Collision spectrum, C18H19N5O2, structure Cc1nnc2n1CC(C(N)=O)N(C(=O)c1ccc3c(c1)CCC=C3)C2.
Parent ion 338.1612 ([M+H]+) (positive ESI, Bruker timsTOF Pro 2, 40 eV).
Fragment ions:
Small: 96.0562, 127.0556, 198.0923 | Medium: 128.0630, 129.0707 | Large: 157.0657
Collision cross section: 185.2
